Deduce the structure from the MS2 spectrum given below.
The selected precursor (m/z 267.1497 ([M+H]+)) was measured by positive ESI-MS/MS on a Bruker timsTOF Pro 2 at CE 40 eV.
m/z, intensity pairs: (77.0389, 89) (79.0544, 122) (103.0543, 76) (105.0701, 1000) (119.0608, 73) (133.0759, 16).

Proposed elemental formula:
C17H18N2O
Resolved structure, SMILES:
c1ccc2c(c1)N(Cc1cccc(C)c1)CCC(=O)N2
